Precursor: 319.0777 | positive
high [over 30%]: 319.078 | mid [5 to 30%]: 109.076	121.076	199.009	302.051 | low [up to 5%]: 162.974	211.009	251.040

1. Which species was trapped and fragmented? [M+H]+
2. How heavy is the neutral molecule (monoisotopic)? 318.0706
3. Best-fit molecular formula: C15H15ClN4S
4. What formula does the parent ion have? C15H16ClN4S+
5. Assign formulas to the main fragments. 302.051 C15H13ClN3S+, 211.009 C9H8ClN2S+, 199.009 C8H8ClN2S+, 121.076 C7H9N2+, 109.076 C6H9N2+
6. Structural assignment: Cc1ccc(Cl)c2sc(N3CC(Cn4ccnc4)C3)nc12
7. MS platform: Orbitrap ID-X
8. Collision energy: NCE 20
